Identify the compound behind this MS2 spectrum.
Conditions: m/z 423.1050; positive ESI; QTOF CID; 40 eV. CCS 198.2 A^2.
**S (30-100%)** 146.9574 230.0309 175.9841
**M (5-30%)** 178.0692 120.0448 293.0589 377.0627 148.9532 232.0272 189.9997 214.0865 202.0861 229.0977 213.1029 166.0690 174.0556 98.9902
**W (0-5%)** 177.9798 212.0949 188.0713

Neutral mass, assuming [M+H]+: 423.1050 - 1.0073 = 422.0977 Da.
Formula: C19H22N2O5S2, +1.7 ppm, RDBE 10 (one of 257 candidates at 10 ppm).
Given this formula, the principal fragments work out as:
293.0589 C13H13N2O4S+, loss of C6H10OS
230.0309 C9H12NO2S2+, loss of C10H11NO3
175.9841 C5H6NO2S2+, loss of C14H17NO3
146.9574 C4H3O2S2+, loss of C15H20N2O3
120.0448 C7H6NO+, loss of C12H17NO4S2
Bond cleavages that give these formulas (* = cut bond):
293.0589 *C(=O)c1ccccc1NC(=O)C1CCCN(S(*)(=O)=O)C1
230.0309 *C1CCCN(S(=O)(=O)c2cccs2)C1
146.9574 *S(=O)(=O)c1cccs1
The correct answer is ethyl 2-[1-(thiophene-2-sulfonyl)piperidine-3-amido]benzoate, C19H22N2O5S2, SMILES c1cccc(NC(=O)C2CCCN(S(=O)(=O)c3cccs3)C2)c1C(=O)OCC.
